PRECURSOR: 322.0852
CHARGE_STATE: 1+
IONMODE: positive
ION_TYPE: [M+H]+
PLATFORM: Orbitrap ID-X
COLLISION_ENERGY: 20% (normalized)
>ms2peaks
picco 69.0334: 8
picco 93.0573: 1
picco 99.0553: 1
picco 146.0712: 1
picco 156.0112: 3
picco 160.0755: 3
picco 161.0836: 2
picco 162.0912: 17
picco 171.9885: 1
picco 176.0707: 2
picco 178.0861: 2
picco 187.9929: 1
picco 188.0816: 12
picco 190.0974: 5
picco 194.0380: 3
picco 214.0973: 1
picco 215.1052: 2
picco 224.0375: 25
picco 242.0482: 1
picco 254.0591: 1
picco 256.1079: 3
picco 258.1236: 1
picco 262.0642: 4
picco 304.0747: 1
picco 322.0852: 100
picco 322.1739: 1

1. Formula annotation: C14H15N3O4S
2. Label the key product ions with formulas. 262.0642 C12H12N3O2S+, 224.0375 C10H10NO3S+, 162.0912 C10H12NO+, 160.0755 C10H10NO+, 69.0334 C4H5O+
3. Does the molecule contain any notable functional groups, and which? amide; sulfonamide; benzene ring
4. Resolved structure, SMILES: Cc1cc(NS(=O)(=O)c2ccc(NC(=O)C3CC3)cc2)no1
5. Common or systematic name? N-(4-{[(5-methyl-3-isoxazolyl)amino]sulfonyl}phenyl)cyclopropanecarboxamide
